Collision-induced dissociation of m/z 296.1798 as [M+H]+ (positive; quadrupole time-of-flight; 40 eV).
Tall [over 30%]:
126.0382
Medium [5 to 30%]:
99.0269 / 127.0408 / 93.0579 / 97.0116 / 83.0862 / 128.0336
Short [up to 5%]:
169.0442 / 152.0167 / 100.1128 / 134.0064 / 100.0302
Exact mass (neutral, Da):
295.1718
Peak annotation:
126.0382 C6H8NS+, 99.0269 C5H7S+, 97.0116 C5H5S+, 93.0579 C6H7N+, 83.0862 C6H11+
Seeing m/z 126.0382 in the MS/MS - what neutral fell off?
C9H18N2O
Which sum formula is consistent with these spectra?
C15H25N3OS
Index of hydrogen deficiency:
5
What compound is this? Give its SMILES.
N(CC(c1cccs1)N(C)C)C(=O)NC(C)(C)C1CC1
